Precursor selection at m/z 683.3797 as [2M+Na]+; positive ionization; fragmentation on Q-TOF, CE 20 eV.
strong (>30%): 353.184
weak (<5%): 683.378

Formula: C19H26N2O3
Fragments: 353.184 C19H26N2NaO3+
